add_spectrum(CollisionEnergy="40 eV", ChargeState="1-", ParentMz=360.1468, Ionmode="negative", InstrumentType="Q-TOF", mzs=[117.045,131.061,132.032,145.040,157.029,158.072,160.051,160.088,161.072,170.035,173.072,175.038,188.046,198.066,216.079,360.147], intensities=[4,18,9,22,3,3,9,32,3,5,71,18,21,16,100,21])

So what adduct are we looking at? [M-H]-. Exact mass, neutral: 361.1539. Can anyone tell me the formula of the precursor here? C20H18N5O2-. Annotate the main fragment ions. 216.079 C11H10N3O2-, 188.046 C9H6N3O2-, 173.072 C10H9N2O-, 160.088 C9H10N3-, 145.040 C8H5N2O-. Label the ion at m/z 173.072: C10H9N2O-. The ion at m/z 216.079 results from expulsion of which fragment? C9H8N2. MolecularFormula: C20H19N5O2. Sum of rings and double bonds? 14. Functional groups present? amide, benzene ring, imidazole. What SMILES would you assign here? n1(C2CC2)c(=O)[nH]c2cc(C(=O)NCc3nc4cc(C)ccc4[nH]3)ccc21.
